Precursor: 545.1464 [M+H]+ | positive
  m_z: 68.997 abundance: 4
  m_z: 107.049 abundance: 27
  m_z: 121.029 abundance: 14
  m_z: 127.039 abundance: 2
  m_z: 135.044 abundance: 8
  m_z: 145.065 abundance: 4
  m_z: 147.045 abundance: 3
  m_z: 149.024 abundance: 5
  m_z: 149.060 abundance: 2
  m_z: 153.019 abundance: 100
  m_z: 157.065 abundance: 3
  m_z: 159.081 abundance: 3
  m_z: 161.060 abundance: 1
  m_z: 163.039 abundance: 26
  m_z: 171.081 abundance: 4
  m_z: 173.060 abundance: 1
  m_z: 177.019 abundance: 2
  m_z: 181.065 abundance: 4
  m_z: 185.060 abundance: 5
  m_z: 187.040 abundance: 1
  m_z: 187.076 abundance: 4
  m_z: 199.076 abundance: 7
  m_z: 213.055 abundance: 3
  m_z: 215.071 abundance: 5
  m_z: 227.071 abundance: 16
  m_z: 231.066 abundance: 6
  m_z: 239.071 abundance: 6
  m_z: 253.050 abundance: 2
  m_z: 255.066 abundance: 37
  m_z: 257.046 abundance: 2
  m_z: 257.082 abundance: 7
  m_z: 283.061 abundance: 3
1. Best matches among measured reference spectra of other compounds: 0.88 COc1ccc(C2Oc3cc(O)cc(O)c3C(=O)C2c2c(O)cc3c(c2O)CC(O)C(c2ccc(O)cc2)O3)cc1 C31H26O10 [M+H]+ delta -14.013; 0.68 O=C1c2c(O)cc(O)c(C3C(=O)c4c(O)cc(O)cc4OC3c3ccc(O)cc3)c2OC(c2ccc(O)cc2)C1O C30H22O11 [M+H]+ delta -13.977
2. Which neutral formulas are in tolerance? C15H28F4N6O7S2 (-1.1 ppm), C37H21FN2S (-3.4 ppm), C30H24O10 (+4.0 ppm); 338 CHNOPSFCl formulas within 5 ppm
3. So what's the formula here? C30H24O10
4. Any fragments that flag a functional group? 107.049 = hydroxybenzyl
5. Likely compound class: Biflavonoids and polyflavonoids
6. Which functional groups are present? ketone, phenol, alcohol, benzene ring
7. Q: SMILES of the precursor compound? c1(C2Oc3cc(O)cc(O)c3C(=O)C2c2c(O)cc(O)c3c2OC(c2ccc(O)cc2)C(O)C3)ccc(O)cc1
8. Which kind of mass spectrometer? Orbitrap ID-X
9. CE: 60% (normalized)
